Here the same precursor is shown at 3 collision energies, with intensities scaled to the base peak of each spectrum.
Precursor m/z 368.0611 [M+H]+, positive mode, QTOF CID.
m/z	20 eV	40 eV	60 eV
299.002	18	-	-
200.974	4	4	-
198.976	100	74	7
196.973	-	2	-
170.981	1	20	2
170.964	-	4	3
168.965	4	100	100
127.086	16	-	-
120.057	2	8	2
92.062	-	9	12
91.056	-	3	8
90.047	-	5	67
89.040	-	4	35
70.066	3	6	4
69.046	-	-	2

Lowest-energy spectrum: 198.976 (C8H8BrO+) on top. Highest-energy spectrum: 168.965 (C7H6Br+) on top.
{"fragments": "299.002 C11H12BrN2O3+; 198.976 C8H8BrO+; 170.981 C7H8Br+; 168.965 C7H6Br+; 127.086 C6H11N2O+; 92.062 C7H8+; 90.047 C7H6+; 89.040 C7H5+", "formula": "C15H18BrN3O3", "smiles": "COc1ccc(Br)cc1CNC(=O)N1CC(=O)N(C2CC2)C1", "name": "N-[(5-bromo-2-methoxyphenyl)methyl]-3-cyclopropyl-4-oxoimidazolidine-1-carboxamide"}
